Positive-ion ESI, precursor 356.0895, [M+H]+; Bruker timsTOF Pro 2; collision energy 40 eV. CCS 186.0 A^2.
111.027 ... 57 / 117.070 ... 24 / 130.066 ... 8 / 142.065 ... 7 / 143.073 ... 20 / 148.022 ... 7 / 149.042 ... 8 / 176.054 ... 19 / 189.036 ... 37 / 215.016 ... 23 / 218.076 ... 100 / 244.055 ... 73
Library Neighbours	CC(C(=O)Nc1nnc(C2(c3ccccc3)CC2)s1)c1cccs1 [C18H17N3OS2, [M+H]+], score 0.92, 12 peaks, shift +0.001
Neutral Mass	355.0813
Formula	C18H17N3OS2
Fragments	244.055 C12H10N3OS+, 218.076 C11H12N3S+, 111.027 C6H7S+
Rdbe	12
Smiles	CC(C(=O)Nc1nnc(C2(c3ccccc3)CC2)s1)c1ccsc1
